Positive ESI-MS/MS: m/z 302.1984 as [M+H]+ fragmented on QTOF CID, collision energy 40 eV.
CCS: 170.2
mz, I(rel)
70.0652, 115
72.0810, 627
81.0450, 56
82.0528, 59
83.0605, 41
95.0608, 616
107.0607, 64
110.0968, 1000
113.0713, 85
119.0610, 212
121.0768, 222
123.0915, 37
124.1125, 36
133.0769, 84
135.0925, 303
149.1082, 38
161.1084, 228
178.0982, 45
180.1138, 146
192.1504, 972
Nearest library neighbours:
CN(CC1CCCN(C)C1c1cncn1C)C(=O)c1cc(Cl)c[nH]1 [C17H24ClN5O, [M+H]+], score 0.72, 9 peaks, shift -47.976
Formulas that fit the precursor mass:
C13H24FN5O2 (-0.9 ppm), C14H28N3O2P (-2.6 ppm), C16H23N5O (+2.9 ppm); 10 CHNOPSFCl formulas within 10 ppm
Which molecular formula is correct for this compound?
C16H23N5O
What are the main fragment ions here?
192.1504 C11H18N3+; 110.0968 C7H12N+; 72.0810 C4H10N+
Inferred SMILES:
n12ccnc1CCC(CN(C)C(C)c1nc(C3CC3)no1)C2
